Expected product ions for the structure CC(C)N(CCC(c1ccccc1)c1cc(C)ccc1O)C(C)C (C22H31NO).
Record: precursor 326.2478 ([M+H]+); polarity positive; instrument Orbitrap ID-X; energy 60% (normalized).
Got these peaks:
> 30 %	121.064; 119.085; 91.054; 197.096; 147.080; 182.072; 117.069
5–30 %	72.080; 179.085; 115.054; 93.070; 154.077; 169.101; 55.018
